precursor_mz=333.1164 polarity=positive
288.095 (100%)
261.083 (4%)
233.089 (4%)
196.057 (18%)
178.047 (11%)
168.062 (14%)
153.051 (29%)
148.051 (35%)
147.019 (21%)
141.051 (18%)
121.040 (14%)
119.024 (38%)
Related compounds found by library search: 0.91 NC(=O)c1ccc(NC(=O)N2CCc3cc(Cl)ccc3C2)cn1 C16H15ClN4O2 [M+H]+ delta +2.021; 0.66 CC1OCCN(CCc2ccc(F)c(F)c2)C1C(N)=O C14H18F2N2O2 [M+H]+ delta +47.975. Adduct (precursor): [M+H]+. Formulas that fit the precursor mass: C13H15F3N4O3 (-1.5 ppm), C16H14F2N4O2 (+1.9 ppm), C18H17FO5 (+9.4 ppm); 74 CHNOPSFCl formulas within 10 ppm. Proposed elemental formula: C16H14F2N4O2. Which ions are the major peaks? 288.095 C15H12F2N3O+; 196.057 C10H8F2NO+; 168.062 C9H8F2N+; 153.051 C9H7F2+; 148.051 C7H6N3O+; 147.019 C7H3N2O2+; 141.051 C8H7F2+; 119.024 C6H3N2O+. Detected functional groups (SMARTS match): amide; urea; benzene ring; pyridine; aryl fluoride. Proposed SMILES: NC(=O)c1ccc(NC(=O)N2CCc3c(F)cc(F)cc3C2)cn1. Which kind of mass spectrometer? Bruker timsTOF Pro 2. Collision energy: 40 eV. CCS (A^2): 183.2.
